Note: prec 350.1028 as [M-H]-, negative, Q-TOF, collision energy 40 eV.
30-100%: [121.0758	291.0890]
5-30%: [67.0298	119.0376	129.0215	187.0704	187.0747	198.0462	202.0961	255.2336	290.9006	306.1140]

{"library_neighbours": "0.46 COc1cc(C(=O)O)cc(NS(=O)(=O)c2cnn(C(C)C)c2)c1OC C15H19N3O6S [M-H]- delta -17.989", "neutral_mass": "351.1098", "candidate_formulas": "C8H17F4N7O2S (+0.1 ppm), C15H18ClN5O3 (+0.7 ppm), C16H13F4N5 (-1.8 ppm), C14H22ClNO7 (+4.5 ppm), C24H17NS (+5.4 ppm); 88 CHNOPSFCl formulas within 10 ppm", "formula": "C15H18ClN5O3", "precursor_ion": "C15H17ClN5O3-", "rdbe": "9", "smiles": "Cc1c(Cl)c(C(=O)N2CCC(n3cc(C(=O)O)cn3)CC2)nn1C"}
